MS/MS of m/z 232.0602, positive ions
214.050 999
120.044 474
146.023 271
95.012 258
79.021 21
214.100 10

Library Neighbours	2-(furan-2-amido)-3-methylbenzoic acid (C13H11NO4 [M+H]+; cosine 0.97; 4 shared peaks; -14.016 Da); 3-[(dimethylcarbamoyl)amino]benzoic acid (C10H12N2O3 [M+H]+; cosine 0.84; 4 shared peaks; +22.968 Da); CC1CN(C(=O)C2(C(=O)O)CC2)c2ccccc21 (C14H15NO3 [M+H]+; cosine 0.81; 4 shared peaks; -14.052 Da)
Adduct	[M+H]+
Candidate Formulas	C10H11F2NOS (-0.1 ppm), C12H9NO4 (-1.0 ppm), C7H10ClN5O2 (+2.7 ppm), C7H9F4NO3 (+4.6 ppm), C13H10FNS (+4.9 ppm); 7 CHNOPSFCl formulas within 5 ppm
Formula	C12H9NO4
Name	2-(furan-2-amido)benzoic acid
Smiles	O=C(Nc1ccccc1C(=O)O)c1ccco1
Instrument	Orbitrap ID-X
Collision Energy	NCE 20
